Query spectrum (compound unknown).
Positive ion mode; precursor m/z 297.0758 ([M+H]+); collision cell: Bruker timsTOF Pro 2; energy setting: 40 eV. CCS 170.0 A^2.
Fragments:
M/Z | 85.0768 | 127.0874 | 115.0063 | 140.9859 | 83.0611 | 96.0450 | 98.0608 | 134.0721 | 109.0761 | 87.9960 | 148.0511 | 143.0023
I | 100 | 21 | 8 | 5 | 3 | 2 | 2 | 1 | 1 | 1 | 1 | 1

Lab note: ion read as [M+H]+, so M = 297.0758 - 1.0073 = 296.0685 Da.
Accurate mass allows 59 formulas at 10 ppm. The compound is C12H13ClN4O3 (+3.1 ppm, 8 rings plus double bonds).
Fragments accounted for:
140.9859 C5H2ClN2O+, loss of C7H12N2O2
127.0874 C6H11N2O+, loss of C6H3ClN2O2
85.0768 C4H9N2+, loss of C8H5ClN2O3
Suggested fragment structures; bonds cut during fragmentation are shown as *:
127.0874 *C1(N)CCN(C(C)=O)C1
85.0768 *N1CCC(*)(N)C1
The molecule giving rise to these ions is CC(=O)N1CCC(N)(c2nc(-c3ccc(Cl)o3)no2)C1 (C12H13ClN4O3).
